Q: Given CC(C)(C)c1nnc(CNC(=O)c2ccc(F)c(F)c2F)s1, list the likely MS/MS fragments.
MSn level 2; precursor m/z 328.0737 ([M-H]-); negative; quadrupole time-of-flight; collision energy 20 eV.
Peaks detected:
High, above 30% of base peak: 112.9810, 131.0114 [C6H2F3-], 328.0745 [C14H13F3N3OS-]. Mid, 5-30%: 196.0555 [C8H10N3OS-], 224.9944, 308.0682 [C14H12F2N3OS-]. Low, below 5%: 111.0052 [C6HF2-], 192.0141, 193.0215, 197.9829, 204.9880.
Ion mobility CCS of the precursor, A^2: 176.2
